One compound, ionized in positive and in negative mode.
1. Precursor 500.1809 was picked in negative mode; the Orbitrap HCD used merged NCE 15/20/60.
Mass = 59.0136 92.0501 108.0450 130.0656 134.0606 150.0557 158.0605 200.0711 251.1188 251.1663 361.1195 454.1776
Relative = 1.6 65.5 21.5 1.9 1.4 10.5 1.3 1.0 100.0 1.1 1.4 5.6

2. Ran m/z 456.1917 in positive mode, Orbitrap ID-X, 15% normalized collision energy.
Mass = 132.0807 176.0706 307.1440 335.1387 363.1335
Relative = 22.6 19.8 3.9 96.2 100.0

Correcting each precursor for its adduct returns 455.1827 from 500.1809 as [M+HCOO]-, 455.1844 from 456.1917 as [M+H]+.
Formula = C27H25N3O4
Fragments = from the [M+HCOO]- precursor, 454.1776 C27H24N3O4-; 251.1188 C16H15N2O-; 150.0557 C8H8NO2-; 108.0450 C6H6NO-; 92.0501 C6H6N-
Smiles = CC(=O)N1CC(C(=O)N2c3ccccc3CCC2C(=O)Nc2ccccc2)Oc2ccccc21
